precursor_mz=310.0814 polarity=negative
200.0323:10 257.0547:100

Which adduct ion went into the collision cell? [M-H]-
Molecule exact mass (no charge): 311.0882
What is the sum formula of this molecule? C14H12F3N3O2
Double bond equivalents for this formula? 9
Annotated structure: CN(CCC#N)C(=O)c1cc2ccc(OC(F)(F)F)cc2[nH]1
MS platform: Bruker timsTOF Pro 2
Which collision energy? 20 eV
Collision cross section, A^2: 165.4
